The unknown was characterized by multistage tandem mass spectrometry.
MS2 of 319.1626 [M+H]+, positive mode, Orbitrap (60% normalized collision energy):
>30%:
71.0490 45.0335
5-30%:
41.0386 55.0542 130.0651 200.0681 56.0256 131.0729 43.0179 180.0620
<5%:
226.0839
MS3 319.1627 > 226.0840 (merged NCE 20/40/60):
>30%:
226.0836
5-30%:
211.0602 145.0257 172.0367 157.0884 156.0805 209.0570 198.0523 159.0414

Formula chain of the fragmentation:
C15H22F3N2O2+ -(C3H11NO2)-> C12H11F3N+
Elemental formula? C15H21F3N2O2. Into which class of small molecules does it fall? Trifluoromethylbenzenes. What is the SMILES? c1(C(F)(F)F)ccc(C(CCCCOC)=NOCCN)cc1. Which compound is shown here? fluvoxamine.
